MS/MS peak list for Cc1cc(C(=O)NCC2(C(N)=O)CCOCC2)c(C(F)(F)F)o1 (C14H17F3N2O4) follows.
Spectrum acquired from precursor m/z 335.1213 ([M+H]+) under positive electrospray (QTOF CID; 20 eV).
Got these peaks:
strong (>30%): 290.0999 [C13H15F3NO3+] 318.0948 [C14H15F3NO4+]
medium (5-30%): 97.0650 [C6H9O+] 177.0163 [C7H4F3O2+] 260.0892 [C12H13F3NO2+]
weak (<5%): 194.0426 [C7H7F3NO2+] 272.0905 [C13H13F3NO2+]
